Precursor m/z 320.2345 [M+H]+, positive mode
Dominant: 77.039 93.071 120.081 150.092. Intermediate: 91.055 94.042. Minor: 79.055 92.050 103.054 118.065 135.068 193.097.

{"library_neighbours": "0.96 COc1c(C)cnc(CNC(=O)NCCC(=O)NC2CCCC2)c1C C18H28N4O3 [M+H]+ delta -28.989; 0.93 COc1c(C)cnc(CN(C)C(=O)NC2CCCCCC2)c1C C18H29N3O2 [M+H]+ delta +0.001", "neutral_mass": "319.2260", "candidate_formulas": "C16H34NO3P (-1.3 ppm), C18H29N3O2 (+3.9 ppm), C13H30ClN7 (+6.6 ppm), C15H33N3O2S (-6.7 ppm), C23H29N (-8.7 ppm); 10 CHNOPSFCl formulas within 10 ppm", "formula": "C18H29N3O2", "fragments": "150.092 C9H12NO+, 120.081 C8H10N+, 93.071 C7H9+", "groups": "methoxy; urea; pyridine", "smiles": "C(=O)(NCc1ncc(C)c(OC)c1C)N(C)C1CCCCCC1", "instrument": "Bruker timsTOF Pro 2", "collision_energy": "60 eV", "ccs": "184.6"}
